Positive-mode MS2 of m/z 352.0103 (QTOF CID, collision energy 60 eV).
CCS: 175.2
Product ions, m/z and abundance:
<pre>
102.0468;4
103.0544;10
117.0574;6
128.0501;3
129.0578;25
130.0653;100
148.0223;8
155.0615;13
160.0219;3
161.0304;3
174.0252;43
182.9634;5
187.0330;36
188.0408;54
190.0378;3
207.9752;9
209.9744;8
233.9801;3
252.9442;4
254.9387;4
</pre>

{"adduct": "[M+H]+", "precursor_ion": "C14H15BrN3OS+", "fragments": "188.0408 C10H8N2S+; 187.0330 C10H7N2S+; 174.0252 C9H6N2S+", "formula": "C14H14BrN3OS", "groups": "amide; thioether; benzene ring; imidazole; aryl bromide", "smiles": "O=C(CSc1nccn1-c1ccc(Br)cc1)NC1CC1"}
